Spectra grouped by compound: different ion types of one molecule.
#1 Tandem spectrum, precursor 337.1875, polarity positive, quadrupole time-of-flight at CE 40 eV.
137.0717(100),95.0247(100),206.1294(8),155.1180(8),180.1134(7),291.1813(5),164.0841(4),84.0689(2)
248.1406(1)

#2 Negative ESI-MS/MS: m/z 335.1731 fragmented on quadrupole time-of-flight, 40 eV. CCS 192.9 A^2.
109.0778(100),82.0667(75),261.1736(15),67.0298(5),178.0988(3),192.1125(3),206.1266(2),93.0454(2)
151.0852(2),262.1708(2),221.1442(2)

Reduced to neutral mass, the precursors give 336.1802 from 337.1875 as [M+H]+; 336.1804 from 335.1731 as [M-H]-.
{"formula": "C16H24N4O4", "fragments": "from the [M-H]- precursor, 261.1736 C14H21N4O-; 178.0988 C9H12N3O-; 109.0778 C6H9N2-; 82.0667 C5H8N-; 67.0298 C3H3N2-", "smiles": "CC(C)n1ccc(C(=O)N2CCN(C3(C(=O)O)CCOC3)CC2)n1"}
